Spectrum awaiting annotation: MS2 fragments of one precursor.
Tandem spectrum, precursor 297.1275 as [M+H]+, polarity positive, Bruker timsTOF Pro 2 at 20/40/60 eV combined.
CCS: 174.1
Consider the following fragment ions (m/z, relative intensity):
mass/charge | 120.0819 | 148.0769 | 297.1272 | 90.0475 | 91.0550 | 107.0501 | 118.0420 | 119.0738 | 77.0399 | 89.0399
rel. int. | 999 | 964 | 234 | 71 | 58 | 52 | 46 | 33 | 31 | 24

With [M+H]+ as the ion type, we get M = 297.1275 - 1.0073 = 296.1202.
Elemental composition C14H20N2O3S (+2.6 ppm, RDBE 6), picked from 32 formulas within 10 ppm.
My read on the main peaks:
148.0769 C9H10NO+, loss of C5H11NO2S
120.0819 C8H10N+, loss of C6H11NO3S
119.0738 C8H9N+, loss of C6H12NO3S
118.0420 C8H6O+, loss of C6H15N2O2S
107.0501 C7H7O+, loss of C7H14N2O2S
91.0550 C7H7+, loss of C7H14N2O3S; benzyl/tropylium
90.0475 C7H6+, loss of C7H15N2O3S
77.0399 C6H5+, loss of C8H16N2O3S; phenyl
These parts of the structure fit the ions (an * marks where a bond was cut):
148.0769 *Cc1ccc(C(=O)NC)cc1
118.0420 *Cc1ccc(C(*)=O)cc1
107.0501 *C(=O)c1ccc(*)cc1
91.0550 *Cc1ccc(*)cc1
Output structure CNC(=O)c1ccc(CN2CCCS(=O)(=O)CC2)cc1, formula C14H20N2O3S.
